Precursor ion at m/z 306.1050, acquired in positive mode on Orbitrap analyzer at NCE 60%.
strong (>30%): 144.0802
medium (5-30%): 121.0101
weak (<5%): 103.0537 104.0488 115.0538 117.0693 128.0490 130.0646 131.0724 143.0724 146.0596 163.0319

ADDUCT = [M+H]+
FORMULA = C18H15N3S
SMILES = Cc1cc2ccccc2n1Cc1nnc(-c2ccccc2)s1
